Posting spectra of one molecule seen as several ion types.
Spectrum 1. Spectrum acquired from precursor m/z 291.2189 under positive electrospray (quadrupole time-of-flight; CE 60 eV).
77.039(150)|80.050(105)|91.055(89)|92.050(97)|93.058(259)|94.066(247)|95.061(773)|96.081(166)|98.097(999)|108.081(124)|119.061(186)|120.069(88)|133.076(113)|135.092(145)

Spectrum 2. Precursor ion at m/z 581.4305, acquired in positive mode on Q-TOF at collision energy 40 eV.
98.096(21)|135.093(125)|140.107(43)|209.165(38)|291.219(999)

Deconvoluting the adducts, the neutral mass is 290.2116 from 291.2189 as [M+H]+, 290.2116 from 581.4305 as [2M+H]+.
Assigned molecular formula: C16H26N4O. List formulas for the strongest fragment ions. from the [2M+H]+ precursor, 291.219 C16H27N4O+; 209.165 C12H21N2O+; 140.107 C8H14NO+; 135.093 C8H11N2+. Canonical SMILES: N1(C(C)=O)CCC(CN2CCCC2c2cnn(C)c2)CC1.
